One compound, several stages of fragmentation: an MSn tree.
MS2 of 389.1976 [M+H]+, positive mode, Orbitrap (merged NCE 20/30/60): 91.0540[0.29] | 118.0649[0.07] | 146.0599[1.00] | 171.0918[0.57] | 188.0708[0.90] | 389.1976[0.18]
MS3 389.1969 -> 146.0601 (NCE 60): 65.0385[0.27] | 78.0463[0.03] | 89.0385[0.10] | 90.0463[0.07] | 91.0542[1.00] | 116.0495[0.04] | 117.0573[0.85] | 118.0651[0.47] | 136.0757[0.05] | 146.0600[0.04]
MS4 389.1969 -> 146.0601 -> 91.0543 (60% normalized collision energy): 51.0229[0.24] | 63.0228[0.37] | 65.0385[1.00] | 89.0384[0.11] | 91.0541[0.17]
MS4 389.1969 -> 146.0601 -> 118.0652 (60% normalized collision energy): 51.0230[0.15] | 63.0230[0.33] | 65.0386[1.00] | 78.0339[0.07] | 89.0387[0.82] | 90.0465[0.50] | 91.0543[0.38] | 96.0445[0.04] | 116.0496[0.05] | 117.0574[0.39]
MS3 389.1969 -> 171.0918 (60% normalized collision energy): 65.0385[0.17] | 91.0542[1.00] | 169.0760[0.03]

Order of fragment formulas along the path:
C23H25N4O2+ -(C14H17N3O)-> C9H8NO+ -(C2HNO)-> C7H7+
C23H25N4O2+ -(C14H17N3O)-> C9H8NO+ -(CO)-> C8H8N+
C23H25N4O2+ -(C12H14N2O2)-> C11H11N2+
Which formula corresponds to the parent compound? C23H24N4O2. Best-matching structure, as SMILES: CC(=O)N1CCc2cc(C(=O)N(C)Cc3nccn3Cc3ccccc3)ccc21.
